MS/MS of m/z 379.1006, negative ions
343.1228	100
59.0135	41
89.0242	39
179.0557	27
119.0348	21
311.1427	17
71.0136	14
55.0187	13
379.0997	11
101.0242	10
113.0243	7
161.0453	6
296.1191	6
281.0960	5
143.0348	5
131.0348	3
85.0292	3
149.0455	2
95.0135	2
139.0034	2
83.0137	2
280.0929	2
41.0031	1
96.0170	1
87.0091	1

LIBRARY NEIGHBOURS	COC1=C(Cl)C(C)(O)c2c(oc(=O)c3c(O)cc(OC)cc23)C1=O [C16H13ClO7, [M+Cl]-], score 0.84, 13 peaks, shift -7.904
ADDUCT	[M+Cl]-
FORMULA	C12H24O11
DIAGNOSTIC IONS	113.0243 = hexuronic-acid or hexose ring fragment, 59.0135 = acetate or sugar cross-ring ion
NP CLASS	Carbohydrates / Saccharides
GROUPS	alcohol; glycoside
SMILES	OCC(O)C(O)C(OC1OC(CO)C(O)C(O)C1O)C(O)CO
INSTRUMENT	Orbitrap ID-X, MSn scans merged into one pseudo-MS2
COLLISION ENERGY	stepped or merged NCE 20/30/40/60
